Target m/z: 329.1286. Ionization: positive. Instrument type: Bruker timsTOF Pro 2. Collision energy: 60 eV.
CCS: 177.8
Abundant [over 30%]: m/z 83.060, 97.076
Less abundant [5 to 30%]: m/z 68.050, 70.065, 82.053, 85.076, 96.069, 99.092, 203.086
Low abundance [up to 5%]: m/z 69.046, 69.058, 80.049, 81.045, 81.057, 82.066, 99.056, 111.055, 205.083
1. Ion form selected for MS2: [M+H]+
2. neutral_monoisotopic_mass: 328.1205
3. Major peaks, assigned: 203.086 C8H15N2O2S+; 99.092 C5H11N2+; 97.076 C5H9N2+; 85.076 C4H9N2+; 83.060 C4H7N2+; 82.053 C4H6N2+; 70.065 C4H8N+; 68.050 C4H6N+
4. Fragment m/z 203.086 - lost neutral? C5H6N2O2
5. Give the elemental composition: C13H20N4O4S
6. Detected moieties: amide; tertiary amine; sulfonamide; piperazine
7. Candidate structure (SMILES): Cc1cc(NC(=O)CN2CCN(S(=O)(=O)C3CC3)CC2)no1
8. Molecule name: 2-[4-(cyclopropanesulfonyl)piperazin-1-yl]-N-(5-methyl-1,2-oxazol-3-yl)acetamide
